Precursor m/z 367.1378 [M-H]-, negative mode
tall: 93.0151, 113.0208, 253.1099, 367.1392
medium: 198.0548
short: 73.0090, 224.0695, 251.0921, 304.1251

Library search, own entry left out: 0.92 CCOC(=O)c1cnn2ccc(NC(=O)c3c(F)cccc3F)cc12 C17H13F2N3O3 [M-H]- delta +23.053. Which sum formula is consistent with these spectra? C20H18F2N4O. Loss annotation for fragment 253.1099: C6H4F2. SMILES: O=C(Nc1ccc(-c2nnc3n2CCCCC3)cc1)c1cc(F)cc(F)c1. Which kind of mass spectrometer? Bruker timsTOF Pro 2. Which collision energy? 40 eV. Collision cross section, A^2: 196.7.
